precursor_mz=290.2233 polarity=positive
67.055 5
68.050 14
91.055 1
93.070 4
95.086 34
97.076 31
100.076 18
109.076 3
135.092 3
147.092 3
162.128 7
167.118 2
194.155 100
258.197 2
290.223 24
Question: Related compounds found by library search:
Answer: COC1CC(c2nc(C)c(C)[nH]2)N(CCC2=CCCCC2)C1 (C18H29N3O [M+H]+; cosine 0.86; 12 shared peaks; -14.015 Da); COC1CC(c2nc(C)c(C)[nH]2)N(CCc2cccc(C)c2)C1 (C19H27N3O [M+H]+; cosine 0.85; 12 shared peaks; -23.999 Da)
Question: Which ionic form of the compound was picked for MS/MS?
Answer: [M+H]+
Question: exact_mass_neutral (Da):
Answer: 289.2154
Question: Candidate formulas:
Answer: C17H27N3O (+2.1 ppm), C15H32NO2P (-3.6 ppm), C10H24FN9 (+7.4 ppm), C14H31N3OS (-9.5 ppm); 6 CHNOPSFCl formulas within 10 ppm
Question: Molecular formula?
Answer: C17H27N3O
Question: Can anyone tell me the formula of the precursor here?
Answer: C17H28N3O+
Question: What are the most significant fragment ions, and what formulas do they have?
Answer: 194.155 C12H20NO+, 100.076 C5H10NO+, 97.076 C5H9N2+, 95.086 C7H11+, 68.050 C4H6N+
Question: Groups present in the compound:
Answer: methoxy, tertiary amine, pyrrolidine, imidazole
Question: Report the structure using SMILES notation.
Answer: COC1CC(c2nc(C)c(C)[nH]2)N(CC2=CCCCC2)C1
Question: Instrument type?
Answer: Bruker timsTOF Pro 2
Question: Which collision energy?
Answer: 20/40/60 eV combined
Question: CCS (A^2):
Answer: 168.4
